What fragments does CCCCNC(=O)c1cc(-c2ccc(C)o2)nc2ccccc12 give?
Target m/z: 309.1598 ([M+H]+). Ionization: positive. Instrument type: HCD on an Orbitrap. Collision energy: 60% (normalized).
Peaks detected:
(168.0807,100) (194.0600,70) (167.0729,56) (210.0912,49) (209.0837,42) (309.1600,30) (253.0972,27) (226.0865,26).
